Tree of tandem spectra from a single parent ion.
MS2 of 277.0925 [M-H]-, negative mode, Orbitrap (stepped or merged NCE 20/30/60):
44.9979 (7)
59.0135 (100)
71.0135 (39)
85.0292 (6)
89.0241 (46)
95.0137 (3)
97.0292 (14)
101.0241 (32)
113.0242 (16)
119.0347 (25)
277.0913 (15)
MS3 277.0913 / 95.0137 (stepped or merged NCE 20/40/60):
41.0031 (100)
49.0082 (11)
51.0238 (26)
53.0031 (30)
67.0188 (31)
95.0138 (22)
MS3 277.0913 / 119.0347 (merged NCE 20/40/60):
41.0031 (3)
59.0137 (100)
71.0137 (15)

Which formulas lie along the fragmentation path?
C11H17O8-, minus C6H14O6 gives C5H3O2-
C11H17O8-, minus C7H10O4 gives C4H7O4-
Q: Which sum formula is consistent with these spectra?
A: C11H18O8
Q: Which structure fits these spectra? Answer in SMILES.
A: C=C(CCOC1OC(CO)C(O)C(O)C1O)C(=O)O
Q: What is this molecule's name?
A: Securiterpenoside
